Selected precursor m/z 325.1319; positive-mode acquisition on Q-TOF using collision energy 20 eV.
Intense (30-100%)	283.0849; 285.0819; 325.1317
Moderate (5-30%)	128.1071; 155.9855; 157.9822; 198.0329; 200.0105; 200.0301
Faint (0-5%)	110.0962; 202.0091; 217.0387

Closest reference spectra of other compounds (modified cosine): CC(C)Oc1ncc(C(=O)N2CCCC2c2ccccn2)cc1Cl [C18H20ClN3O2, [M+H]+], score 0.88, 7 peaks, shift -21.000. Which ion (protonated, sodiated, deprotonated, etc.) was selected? [M+H]+. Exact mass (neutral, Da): 324.1241. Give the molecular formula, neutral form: C16H21ClN2O3. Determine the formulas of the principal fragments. 283.0849 C13H16ClN2O3+; 155.9855 C6H3ClNO2+; 128.1071 C7H14NO+. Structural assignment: CC(C)Oc1ncc(C(=O)N2CCOC3CCCC32)cc1Cl.
